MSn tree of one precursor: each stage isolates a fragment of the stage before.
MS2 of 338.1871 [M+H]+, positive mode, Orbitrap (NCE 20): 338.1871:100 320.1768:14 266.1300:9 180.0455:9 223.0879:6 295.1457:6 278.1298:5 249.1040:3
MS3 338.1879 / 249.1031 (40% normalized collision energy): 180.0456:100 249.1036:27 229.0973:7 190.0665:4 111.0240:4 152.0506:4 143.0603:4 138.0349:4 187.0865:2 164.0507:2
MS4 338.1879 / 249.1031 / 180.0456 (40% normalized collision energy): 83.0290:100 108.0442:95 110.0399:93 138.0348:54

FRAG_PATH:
C17H25FN3O3+, minus C4H11NO gives C13H14FN2O2+, minus C4H7N gives C9H7FNO2+
1. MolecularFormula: C17H24FN3O3
2. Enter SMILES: CCC(CO)N1CCN(C(=O)c2cc(NC(C)=O)ccc2F)CC1
3. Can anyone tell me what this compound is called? N-{4-fluoro-3-[4-(1-hydroxybutan-2-yl)piperazine-1-carbonyl]phenyl}acetamide
